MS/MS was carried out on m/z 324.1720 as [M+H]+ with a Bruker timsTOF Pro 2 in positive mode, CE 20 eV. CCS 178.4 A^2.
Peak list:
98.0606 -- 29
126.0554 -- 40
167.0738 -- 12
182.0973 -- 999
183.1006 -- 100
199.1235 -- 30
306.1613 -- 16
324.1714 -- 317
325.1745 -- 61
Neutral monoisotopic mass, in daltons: 323.1634
Calculated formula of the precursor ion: C19H22N3O2+
Assign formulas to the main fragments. 199.1235 C13H15N2+; 182.0973 C13H12N+; 126.0554 C6H8NO2+
How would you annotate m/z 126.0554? C6H8NO2+
Lost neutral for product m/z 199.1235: C6H7NO2
What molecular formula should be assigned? C19H21N3O2
From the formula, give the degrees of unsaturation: 11
Which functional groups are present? amide, lactam, benzene ring, pyridine
Structure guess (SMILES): Cc1cccc(C(NC(=O)CN2CCCC2=O)c2ccccn2)c1
